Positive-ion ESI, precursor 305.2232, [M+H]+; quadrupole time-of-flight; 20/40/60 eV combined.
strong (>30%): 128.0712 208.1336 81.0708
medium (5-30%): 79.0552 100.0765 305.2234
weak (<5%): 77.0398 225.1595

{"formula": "C18H28N2O2", "smiles": "CC(C(=O)NC1C=CCCC1)C(C)C(=O)NC1C=CCCC1", "name": "N,N'-bis(cyclohex-2-en-1-yl)-2,3-dimethylbutanediamide"}
